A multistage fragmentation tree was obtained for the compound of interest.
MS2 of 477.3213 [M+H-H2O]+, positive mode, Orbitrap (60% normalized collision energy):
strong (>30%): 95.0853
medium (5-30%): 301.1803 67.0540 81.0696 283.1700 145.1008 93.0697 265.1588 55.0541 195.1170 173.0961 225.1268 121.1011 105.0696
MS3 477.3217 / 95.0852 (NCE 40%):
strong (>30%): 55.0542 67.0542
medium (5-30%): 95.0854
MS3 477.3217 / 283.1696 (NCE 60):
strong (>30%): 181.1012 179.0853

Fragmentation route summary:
C28H45O6+, minus C21H34O6 gives C7H11+
C28H45O6+, minus C9H22O4 gives C19H23O2+
Formula	C28H46O7
Class	Steroids and steroid derivatives / Bile acids, alcohols and derivatives
Smiles	CC(CC(O)C(C)(O)C1CCC2(O)C3=CC(=O)C4CC(O)C(O)CC4(C)C3CCC12C)C(C)(C)O
Name	Makisteron-A
Reported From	Taxus cuspidata, Rhaponticum carthamoides, Tinospora hainanensis, among others
